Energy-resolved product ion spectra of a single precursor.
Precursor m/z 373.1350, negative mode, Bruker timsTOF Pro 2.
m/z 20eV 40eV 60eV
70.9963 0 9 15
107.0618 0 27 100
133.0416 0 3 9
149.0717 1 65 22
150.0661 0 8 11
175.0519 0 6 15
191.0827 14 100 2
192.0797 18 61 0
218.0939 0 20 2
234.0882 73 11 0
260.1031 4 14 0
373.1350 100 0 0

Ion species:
[M-H]-
Best-fit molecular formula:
C18H22N4O3S
What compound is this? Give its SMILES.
CC(=O)Nc1cc(NC(C)=O)cc(C(=O)NC(C)c2sc(C)nc2C)c1
